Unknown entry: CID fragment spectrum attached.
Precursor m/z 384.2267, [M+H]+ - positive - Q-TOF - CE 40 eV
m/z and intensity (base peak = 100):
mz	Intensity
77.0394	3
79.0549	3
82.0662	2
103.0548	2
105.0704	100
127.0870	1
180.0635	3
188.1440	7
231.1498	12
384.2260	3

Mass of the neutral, [M+H]+ basis: 384.2267 - 1.0073 = 383.2194 Da
formula_candidates=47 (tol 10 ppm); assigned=C20H28F3N3O; error=+2.5 ppm; rdbe=7
Interpreting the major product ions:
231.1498 C14H19N2O+, loss of C6H10F3N
105.0704 C8H9+, loss of C12H20F3N3O
Cleaved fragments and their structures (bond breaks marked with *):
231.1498 *C(=O)NC1CCN(Cc2ccccc2C)CC1
105.0704 *Cc1ccccc1C
The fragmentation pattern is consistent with Cc1ccccc1CN1CCC(NC(=O)N2CCCC(C(F)(F)F)C2)CC1, formula C20H28F3N3O.
